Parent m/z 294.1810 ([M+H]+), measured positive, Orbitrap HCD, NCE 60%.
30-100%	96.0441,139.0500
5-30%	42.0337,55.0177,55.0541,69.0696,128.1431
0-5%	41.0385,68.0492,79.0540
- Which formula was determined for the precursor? C15H24N3O3+
- Note: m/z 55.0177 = C3H3O+
- Proposed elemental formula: C15H23N3O3
- What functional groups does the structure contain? amide; pyrimidine
- Give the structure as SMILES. N1(C(=O)Cc2c(C)[nH]c(=O)[nH]c2=O)CC(C)CCCC1C
